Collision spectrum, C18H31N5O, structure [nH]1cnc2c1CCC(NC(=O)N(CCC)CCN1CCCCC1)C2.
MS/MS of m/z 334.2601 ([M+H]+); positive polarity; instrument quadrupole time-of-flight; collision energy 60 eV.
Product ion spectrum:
mz <- c(77.039, 84.082, 86.097, 87.056, 94.066, 104.050, 112.113, 119.061, 121.077, 129.103, 164.083)
y <- c(8.2, 2.2, 13.7, 14.9, 26.3, 9.3, 49.8, 6.3, 38.9, 100.0, 3.3)
assignment <- c(NA, "C5H10N+", "C5H12N+", NA, "C6H8N+", "C7H6N+", "C7H14N+", "C7H7N2+", "C7H9N2+", "C6H13N2O+", "C8H10N3O+")
